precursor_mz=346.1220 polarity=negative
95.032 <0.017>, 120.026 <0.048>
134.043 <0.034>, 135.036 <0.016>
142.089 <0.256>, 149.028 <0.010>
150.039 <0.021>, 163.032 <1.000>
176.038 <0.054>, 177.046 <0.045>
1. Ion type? [M-H]-
2. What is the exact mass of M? 347.1281
3. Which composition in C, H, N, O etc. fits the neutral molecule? C17H18FN3O4
4. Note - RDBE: 10
5. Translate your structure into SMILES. O=C(Cn1cnc2ccc(F)cc2c1=O)NC1(C(=O)O)CCCCC1
6. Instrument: Bruker timsTOF Pro 2
7. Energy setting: 60 eV
8. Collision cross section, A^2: 185.4
